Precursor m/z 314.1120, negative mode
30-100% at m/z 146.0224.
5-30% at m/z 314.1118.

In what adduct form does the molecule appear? [M-H]-
Which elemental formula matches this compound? C14H16F3N3O2
Calculated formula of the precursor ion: C14H15F3N3O2-
Determine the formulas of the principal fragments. 146.0224 C6H3F3N-
Please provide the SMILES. C1C(NC(=O)c2ccncc2C(F)(F)F)CCN1C(=O)CC
Instrument: Bruker timsTOF Pro 2
Energy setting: 20 eV
CCS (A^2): 179.5
